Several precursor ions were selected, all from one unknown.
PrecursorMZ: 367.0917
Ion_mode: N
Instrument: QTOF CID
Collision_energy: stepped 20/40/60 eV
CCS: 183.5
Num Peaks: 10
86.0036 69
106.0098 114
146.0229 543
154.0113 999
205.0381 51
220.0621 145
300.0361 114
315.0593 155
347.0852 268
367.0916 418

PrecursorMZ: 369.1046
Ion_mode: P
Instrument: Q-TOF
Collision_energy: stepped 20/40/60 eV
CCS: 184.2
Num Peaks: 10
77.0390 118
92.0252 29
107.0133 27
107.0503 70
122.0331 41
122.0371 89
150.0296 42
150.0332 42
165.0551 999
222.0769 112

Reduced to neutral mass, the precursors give 368.0990 from 367.0917 as [M-H]-, 368.0973 from 369.1046 as [M+H]+.
{"formula": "C17H15F3N2O4", "fragments": "from the [M-H]- precursor, 347.0852 C17H13F2N2O4-, 220.0621 C11H10NO4-, 154.0113 C7H2F2NO-, 146.0229 C6H3F3N-, 106.0098 C6HFN-", "name": "2-[(2,5-dimethoxyphenyl)formamido]-N-(2,3,4-trifluorophenyl)acetamide", "smiles": "COc1ccc(OC)c(C(=O)NCC(=O)Nc2ccc(F)c(F)c2F)c1"}
